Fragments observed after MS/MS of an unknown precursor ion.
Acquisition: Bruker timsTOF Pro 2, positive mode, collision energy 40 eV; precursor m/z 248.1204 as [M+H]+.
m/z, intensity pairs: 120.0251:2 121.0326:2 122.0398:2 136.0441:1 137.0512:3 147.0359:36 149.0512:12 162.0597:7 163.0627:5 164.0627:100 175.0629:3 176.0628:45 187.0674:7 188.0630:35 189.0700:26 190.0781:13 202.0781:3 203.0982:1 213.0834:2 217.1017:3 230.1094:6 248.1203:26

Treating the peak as [M+H]+ leaves a neutral of 248.1204 - 1.0073 = 247.1131 Da.
Tolerance 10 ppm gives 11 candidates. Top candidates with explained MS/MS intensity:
C13H14FN3O +4.2 ppm, 97%
C16H13N3 +8.8 ppm, 70%
C8H14F5N3 +9.4 ppm, 39%
Alternative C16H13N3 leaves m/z 147.0359 unexplained; C13H14FN3O annotates it as C8H4FN2+.
Result: C13H14FN3O explains the most MS/MS signal at +4.2 ppm, RDBE 8.
Fragments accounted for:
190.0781 C10H9FN3+, loss of C3H6O
188.0630 C10H7FN3+, loss of C3H8O
187.0674 C11H8FN2+, loss of C2H7NO
176.0628 C9H7FN3+, loss of C4H8O
164.0627 C8H7FN3+, loss of C5H8O
149.0512 C8H6FN2+, loss of C5H9NO
147.0359 C8H4FN2+, loss of C5H11NO
Identified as OCC1CCCN1c1ncnc2ccc(F)cc12 (molecular formula C13H14FN3O).
